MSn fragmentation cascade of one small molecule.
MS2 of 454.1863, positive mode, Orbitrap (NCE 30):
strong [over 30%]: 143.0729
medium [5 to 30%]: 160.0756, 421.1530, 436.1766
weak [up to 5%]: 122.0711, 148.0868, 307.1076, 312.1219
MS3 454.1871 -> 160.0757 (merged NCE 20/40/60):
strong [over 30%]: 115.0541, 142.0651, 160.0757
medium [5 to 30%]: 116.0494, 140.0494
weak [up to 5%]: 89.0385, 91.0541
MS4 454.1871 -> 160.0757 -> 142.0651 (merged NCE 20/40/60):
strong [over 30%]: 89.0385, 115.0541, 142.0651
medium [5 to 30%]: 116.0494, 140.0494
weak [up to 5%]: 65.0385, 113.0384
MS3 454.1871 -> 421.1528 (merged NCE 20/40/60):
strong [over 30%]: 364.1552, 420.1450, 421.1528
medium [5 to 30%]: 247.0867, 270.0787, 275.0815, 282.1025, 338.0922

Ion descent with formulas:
C26H24N5O3+ -(C16H14N4O2)-> C10H10NO+ -(H2O)-> C10H8N+
C26H24N5O3+ -(CH5O)-> C25H19N5O2+
1. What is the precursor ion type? [M+H]+
2. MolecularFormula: C26H23N5O3
3. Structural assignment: COc1ccc(NC(=O)c2cc(C)nc3cc(C)nn23)cc1OCc1ccc2ccccc2n1
